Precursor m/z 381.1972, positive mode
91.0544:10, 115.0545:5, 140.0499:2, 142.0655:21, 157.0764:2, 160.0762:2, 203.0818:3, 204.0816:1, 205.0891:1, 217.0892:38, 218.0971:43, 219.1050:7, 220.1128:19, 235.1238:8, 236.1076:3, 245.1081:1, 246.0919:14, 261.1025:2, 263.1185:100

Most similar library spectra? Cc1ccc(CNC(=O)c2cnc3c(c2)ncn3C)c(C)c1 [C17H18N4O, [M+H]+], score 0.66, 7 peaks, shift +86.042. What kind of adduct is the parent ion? [M+H]+. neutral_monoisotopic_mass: 380.1889. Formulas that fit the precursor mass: C13H23F3N8O2 (+0.8 ppm), C20H29ClF4 (+1.4 ppm), C26H24N2O (+2.8 ppm), C15H32N4O3S2 (-4.4 ppm); 32 CHNOPSFCl formulas within 5 ppm. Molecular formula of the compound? C26H24N2O. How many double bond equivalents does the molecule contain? 16. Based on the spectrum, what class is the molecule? Phenylquinolines. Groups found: amide; benzene ring; pyridine. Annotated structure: CCC(NC(=O)c1c(C)c(-c2ccccc2)nc2ccccc12)c1ccccc1. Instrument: Orbitrap ID-X. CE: 60% (normalized).
